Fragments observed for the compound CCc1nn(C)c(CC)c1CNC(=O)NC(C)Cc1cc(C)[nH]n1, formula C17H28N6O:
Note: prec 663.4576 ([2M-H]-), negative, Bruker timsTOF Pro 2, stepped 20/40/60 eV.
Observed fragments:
* x:96.0678 rel_int:0.05 annotation:C5H8N2-
* x:121.0756 rel_int:0.07 annotation:C7H9N2-
* x:138.1031 rel_int:0.51 annotation:C7H12N3-
* x:164.0850 rel_int:0.07
* x:331.2258 rel_int:1.00 annotation:C17H27N6O-
Ion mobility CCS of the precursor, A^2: 252.1
